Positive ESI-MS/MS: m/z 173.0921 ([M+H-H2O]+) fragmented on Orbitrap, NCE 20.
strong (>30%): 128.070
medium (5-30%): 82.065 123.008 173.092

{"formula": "C7H14N2O4", "class": "Carboxylic acids and derivatives", "np_class": "Amino acids and Peptides > Small peptides", "smiles": "NC(CCCC(N)C(=O)O)C(=O)O", "name": "2,6-Diaminopimelic acid", "main_genus": "Streptomyces"}
